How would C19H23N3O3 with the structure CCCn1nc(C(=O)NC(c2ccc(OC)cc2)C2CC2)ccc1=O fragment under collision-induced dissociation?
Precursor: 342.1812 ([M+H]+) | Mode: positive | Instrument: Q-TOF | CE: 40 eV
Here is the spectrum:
(91.055, 45) (C7H7+); (107.049, 19) (C7H7O+); (119.049, 20) (C8H7O+); (121.065, 30) (C8H9O+); (123.019, 48) (C5H3N2O2+); (128.062, 12) (C10H8+); (129.070, 24) (C10H9+); (131.086, 12) (C10H11+); (140.046, 40) (C5H6N3O2+); (146.073, 50) (C8H8N3+); (161.096, 100) (C11H13O+); (182.092, 13) (C8H12N3O2+)
CCS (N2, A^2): 193.6
